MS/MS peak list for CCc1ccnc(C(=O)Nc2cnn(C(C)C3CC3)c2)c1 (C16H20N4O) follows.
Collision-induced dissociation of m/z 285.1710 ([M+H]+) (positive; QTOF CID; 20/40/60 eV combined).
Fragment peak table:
strong (>30%): 285.171 [C16H21N4O+] 267.161 [C16H19N4+] 217.109 [C11H13N4O+] 199.098 [C11H11N4+] 106.066 [C7H8N+]
medium (5-30%): 134.060 [C8H8NO+] 79.055 77.039 [C6H5+]
weak (<5%): 124.076 69.070 [C5H9+]
